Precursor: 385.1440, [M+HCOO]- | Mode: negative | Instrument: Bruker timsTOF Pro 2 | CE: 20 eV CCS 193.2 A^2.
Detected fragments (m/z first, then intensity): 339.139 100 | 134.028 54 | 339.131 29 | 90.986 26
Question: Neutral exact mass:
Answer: 340.1457
Question: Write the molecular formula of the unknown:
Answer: C16H24N2O4S
Question: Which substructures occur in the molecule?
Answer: amide, sulfonamide, benzene ring
Question: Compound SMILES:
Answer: CC(C)Oc1ccc(CCNC(=O)C2CCN(C)S2(=O)=O)cc1
